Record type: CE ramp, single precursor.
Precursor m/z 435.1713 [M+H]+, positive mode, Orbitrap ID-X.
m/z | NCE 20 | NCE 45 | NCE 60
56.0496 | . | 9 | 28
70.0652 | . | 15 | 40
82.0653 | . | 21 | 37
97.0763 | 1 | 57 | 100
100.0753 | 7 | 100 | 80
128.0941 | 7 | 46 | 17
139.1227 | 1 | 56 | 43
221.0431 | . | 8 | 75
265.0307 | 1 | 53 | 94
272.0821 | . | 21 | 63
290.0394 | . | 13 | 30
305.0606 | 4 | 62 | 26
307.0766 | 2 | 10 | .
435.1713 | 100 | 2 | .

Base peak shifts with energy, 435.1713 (C23H26F3N2OS+) first, then 97.0763 (C5H9N2+) at the top of the ramp.
What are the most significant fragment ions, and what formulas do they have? 307.0766 C17H14F3S+; 305.0606 C17H12F3S+; 272.0821 C17H11F3+; 265.0307 C14H8F3S+; 139.1227 C8H15N2+; 128.0941 C6H12N2O+; 100.0753 C5H10NO+; 97.0763 C5H9N2+
Based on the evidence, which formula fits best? C23H25F3N2OS
Identify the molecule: Flupenthixol
Structure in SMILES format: FC(F)(F)c1ccc2c(c1)C(=CCCN1CCN(CCO)CC1)c1ccccc1S2
